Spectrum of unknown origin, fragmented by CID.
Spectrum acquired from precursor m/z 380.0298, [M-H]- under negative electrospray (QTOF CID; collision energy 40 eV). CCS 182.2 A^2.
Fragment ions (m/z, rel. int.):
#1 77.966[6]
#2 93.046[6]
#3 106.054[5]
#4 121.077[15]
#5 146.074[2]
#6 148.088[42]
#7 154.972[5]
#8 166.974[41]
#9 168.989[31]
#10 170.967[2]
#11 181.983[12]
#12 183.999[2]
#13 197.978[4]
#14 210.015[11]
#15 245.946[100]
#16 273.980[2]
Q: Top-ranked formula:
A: C16H16ClN3O2S2
Q: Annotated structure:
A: O=S(=O)(c1csc2ccc(Cl)cc12)N1CCCCC1c1ncc[nH]1
